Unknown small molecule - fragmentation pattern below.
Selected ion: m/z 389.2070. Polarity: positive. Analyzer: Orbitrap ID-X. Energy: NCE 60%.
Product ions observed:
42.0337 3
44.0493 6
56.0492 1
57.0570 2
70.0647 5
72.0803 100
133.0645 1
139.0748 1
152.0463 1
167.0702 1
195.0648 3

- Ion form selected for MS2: [M+H]+
- Deduce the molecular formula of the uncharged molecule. C21H28N2O5
- Resolved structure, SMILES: COc1cc(C(=O)NCc2ccc(OCCN(C)C)cc2)cc(OC)c1OC
- Any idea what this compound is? trimethobenzamide
